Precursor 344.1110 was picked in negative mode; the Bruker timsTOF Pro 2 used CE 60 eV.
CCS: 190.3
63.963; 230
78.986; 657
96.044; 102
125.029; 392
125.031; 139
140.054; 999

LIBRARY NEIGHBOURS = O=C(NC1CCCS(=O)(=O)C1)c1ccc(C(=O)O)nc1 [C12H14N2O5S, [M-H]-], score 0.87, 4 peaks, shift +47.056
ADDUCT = [M-H]-
FORMULA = C14H23N3O3S2
FRAGMENTS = 140.054 C7H10NS-; 125.031 C6H7NS-; 96.044 C5H6NO-; 78.986 CH3O2S-; 63.963 O2S-
RDBE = 5
SMILES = CC(NC(=O)NC1CCS(=O)(=O)C1)c1nc(C(C)(C)C)cs1
